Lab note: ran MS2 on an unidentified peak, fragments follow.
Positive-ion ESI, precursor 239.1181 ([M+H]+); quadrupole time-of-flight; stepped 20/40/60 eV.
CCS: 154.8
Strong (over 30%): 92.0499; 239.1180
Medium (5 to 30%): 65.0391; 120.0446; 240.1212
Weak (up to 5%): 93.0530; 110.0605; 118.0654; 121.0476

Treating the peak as [M+H]+ leaves a neutral of 239.1181 - 1.0073 = 238.1108 Da.
Candidates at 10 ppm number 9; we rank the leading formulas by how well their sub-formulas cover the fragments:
C15H14N2O +0.9 ppm, 92%
C12H15FN2O2 -3.9 ppm, 92%
C8H11FN8 +7.4 ppm, 74%
C7H16ClFN6 -0.3 ppm, 19%
C13H19O2P -6.1 ppm, 4%
Parsimony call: C15H14N2O (+0.9 ppm, RDBE 10) beats C12H15FN2O2, which covers the fragments equally but needs more heteroatom kinds.
Proposed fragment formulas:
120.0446 C7H6NO+, loss of C8H9N
118.0654 C8H8N+, loss of C7H7NO
92.0499 C6H6N+, loss of C9H9NO
Which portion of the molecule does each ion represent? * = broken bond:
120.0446 *C(=O)c1cccc(C)n1
118.0654 *N1CCc2ccccc21
92.0499 *c1cccc(C)n1
Verdict: 1-(6-methylpyridine-2-carbonyl)-2,3-dihydro-1H-indole, formula C15H14N2O, SMILES Cc1cccc(C(=O)N2CCc3ccccc32)n1.
